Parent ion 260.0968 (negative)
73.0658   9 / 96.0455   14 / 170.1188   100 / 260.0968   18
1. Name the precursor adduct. [M-H]-
2. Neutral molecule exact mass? 261.1035
3. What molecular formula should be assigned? C11H19NO4S
4. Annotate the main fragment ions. 170.1188 C9H16NO2-, 96.0455 C5H6NO-, 73.0658 C4H9O-
5. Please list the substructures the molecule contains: carboxylic acid, carbamate, thioether
6. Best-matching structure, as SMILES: CC(C)(C)OC(=O)N1CSC(C)(C)C1C(=O)O
7. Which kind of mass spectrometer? Orbitrap ID-X
8. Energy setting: NCE 20%
